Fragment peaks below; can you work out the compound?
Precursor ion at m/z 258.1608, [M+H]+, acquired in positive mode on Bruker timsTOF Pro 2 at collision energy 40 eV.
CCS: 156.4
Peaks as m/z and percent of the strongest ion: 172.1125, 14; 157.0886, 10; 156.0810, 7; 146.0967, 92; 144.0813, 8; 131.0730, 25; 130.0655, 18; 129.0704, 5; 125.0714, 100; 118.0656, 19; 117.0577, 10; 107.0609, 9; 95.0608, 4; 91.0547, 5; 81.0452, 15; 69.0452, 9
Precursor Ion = C15H20N3O+
Fragments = 172.1125 C12H14N+; 157.0886 C11H11N+; 146.0967 C10H12N+; 131.0730 C9H9N+; 130.0655 C9H8N+; 125.0714 C6H9N2O+; 118.0656 C8H8N+; 81.0452 C4H5N2+
Formula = C15H19N3O
Rdbe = 8
Smiles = CC1CN(CC(O)Cn2cccn2)c2ccccc21
